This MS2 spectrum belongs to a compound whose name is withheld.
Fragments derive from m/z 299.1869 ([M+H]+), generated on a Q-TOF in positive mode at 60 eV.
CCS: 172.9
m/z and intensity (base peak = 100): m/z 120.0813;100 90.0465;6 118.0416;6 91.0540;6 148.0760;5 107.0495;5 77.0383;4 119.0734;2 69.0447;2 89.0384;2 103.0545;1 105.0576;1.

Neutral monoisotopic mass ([M+H]+): 299.1869 - 1.0073 = 298.1796 Da
Taking C17H22N4O from the 18 candidates at 10 ppm (+0.9 ppm error, RDBE 9).
Peak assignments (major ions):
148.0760 C9H10NO+, loss of C8H13N3
120.0813 C8H10N+, loss of C9H13N3O
107.0495 C7H7O+, loss of C10H16N4
91.0540 C7H7+, loss of C10H16N4O; benzyl/tropylium
90.0465 C7H6+, loss of C10H17N4O
Candidate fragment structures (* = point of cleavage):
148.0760 *Cc1ccc(C(=O)NC)cc1
107.0495 *C(=O)c1ccc(*)cc1
91.0540 *Cc1ccc(*)cc1
90.0465 *Cc1ccc(*)cc1
What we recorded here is 4-{[2-(1H-imidazol-2-yl)piperidin-1-yl]methyl}-N-methylbenzamide, with formula C17H22N4O and SMILES CNC(=O)c1ccc(CN2CCCCC2c2ncc[nH]2)cc1.
